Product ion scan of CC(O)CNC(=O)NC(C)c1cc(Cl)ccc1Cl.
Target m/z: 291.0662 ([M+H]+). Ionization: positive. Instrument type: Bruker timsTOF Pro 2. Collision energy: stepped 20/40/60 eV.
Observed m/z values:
74.0158 <4>
75.0236 <12>
76.0766 <100>
101.0395 <55>
101.0715 <5>
102.0472 <88>
111.0007 <3>
129.0457 <2>
137.0159 <71>
172.9928 <93>
273.0561 <10>
291.0665 <14>
Collision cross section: 163.1
